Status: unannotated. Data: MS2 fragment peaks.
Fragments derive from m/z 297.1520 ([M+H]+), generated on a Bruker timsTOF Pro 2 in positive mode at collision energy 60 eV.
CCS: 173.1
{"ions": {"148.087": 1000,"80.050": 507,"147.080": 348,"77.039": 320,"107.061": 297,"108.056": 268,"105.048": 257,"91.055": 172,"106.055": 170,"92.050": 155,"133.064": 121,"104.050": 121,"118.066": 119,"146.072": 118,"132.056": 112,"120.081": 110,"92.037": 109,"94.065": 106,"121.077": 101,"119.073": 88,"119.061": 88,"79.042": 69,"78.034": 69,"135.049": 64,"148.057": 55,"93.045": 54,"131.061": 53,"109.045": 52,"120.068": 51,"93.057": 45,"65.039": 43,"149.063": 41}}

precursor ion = C17H18FN4+
diagnostic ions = 91.055 = benzyl/tropylium, 77.039 = phenyl
formula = C17H17FN4
smiles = c1(CN2CCCc3ccc(F)cc32)cnc2[nH]nc(C)c2c1
name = 7-fluoro-1-({3-methyl-1H-pyrazolo[3,4-b]pyridin-5-yl}methyl)-1,2,3,4-tetrahydroquinoline
